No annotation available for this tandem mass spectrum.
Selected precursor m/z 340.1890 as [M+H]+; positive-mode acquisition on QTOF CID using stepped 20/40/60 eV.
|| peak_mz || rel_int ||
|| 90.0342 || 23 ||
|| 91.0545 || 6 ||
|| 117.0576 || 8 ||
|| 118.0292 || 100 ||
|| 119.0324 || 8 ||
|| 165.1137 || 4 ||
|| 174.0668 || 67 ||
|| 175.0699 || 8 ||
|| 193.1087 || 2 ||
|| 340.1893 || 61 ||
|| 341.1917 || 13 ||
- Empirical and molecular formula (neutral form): C17H21N7O
- Which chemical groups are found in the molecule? amide, benzene ring, piperidine
- Name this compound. 1-ethyl-5-[4-(4-methyl-4H-1,2,4-triazol-3-yl)piperidine-1-carbonyl]-1H-1,2,3-benzotriazole
- Can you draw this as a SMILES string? CCn1nnc2cc(C(=O)N3CCC(c4nncn4C)CC3)ccc21
